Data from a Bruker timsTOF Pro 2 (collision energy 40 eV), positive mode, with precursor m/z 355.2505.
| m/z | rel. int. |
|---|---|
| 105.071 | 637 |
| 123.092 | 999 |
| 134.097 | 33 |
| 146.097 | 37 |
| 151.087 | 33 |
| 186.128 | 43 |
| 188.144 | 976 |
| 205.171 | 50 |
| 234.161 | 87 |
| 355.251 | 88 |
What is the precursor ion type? [M+H]+. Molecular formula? C21H30N4O. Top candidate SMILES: Cc1n[nH]c(C)c1C(C)C(=O)NC1CCN(CCc2ccccc2)CC1.
